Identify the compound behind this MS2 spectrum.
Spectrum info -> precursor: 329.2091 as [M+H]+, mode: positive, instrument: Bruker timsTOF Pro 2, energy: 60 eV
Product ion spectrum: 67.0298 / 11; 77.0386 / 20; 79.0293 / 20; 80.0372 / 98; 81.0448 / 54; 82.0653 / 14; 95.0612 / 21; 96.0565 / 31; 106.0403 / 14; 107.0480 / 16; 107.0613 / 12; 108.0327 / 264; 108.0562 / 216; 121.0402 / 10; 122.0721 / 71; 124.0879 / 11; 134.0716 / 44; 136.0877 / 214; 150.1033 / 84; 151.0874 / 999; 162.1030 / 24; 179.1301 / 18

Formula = C17H24N6O
Smiles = CC(C)Cc1cc(C(=O)N2CCCN(c3cccnn3)CC2)[nH]n1
